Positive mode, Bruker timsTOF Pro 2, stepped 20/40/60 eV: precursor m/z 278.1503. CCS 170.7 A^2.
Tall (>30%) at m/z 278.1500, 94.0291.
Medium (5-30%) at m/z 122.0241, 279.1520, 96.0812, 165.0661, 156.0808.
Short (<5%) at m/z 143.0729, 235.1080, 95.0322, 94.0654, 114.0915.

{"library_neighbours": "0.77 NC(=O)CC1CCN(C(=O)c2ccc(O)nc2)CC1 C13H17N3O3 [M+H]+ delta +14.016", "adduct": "[M+H]+", "neutral_mass": "277.1426", "candidate_formulas": "C14H19N3O3 (+1.4 ppm), C13H24ClNO3 (-5.2 ppm), C14H19F4N (-8.4 ppm); 11 CHNOPSFCl formulas within 10 ppm", "formula": "C14H19N3O3", "precursor_ion": "C14H20N3O3+", "fragments": "235.1080 C12H15N2O3+, 165.0661 C8H9N2O2+, 122.0241 C6H4NO2+, 96.0812 C6H10N+, 94.0291 C5H4NO+", "smiles": "CN1CCC2OCCN(C(=O)c3cncc(O)c3)C2C1", "name": "5-{6-methyl-octahydro-2H-pyrido[4,3-b][1,4]oxazine-4-carbonyl}pyridin-3-ol"}
